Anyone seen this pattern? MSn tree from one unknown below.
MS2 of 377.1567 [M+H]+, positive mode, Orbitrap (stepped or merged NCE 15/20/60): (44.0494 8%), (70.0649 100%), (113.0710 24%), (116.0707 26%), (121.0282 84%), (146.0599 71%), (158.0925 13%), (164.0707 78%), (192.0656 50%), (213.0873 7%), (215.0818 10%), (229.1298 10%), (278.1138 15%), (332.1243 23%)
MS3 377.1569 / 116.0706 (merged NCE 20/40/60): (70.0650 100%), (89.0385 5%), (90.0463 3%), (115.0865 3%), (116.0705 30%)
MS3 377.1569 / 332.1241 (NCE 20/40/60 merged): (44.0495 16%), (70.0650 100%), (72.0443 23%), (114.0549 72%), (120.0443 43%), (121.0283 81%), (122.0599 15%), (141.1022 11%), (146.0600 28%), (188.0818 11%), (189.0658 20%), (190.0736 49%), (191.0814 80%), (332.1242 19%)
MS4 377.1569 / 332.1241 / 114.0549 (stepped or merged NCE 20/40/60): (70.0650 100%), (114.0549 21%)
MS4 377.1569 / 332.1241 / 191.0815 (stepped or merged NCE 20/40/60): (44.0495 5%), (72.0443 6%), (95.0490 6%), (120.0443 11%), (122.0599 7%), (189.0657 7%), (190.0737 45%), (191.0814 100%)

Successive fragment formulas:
C16H21N6O5+, minus C11H11N5O3 gives C5H10NO2+
formula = C16H20N6O5
smiles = CC(C(=O)NC(CCCNC(N)=O)C(=O)O)n1nnc2ccccc2c1=O
